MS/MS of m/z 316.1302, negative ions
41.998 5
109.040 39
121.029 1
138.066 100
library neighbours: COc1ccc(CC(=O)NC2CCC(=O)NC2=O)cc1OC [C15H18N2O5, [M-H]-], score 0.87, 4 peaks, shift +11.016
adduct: [M-H]-
formula: C16H19N3O4
fragments: 109.040 C5H5N2O-; 41.998 CNO-
rdbe: 9
groups: amide; methoxy; benzene ring; pyrimidine
smiles: COc1ccc(CC(=O)NCc2nc(=O)cc(C)[nH]2)cc1OC
instrument: Orbitrap ID-X
collision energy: 60% (normalized)
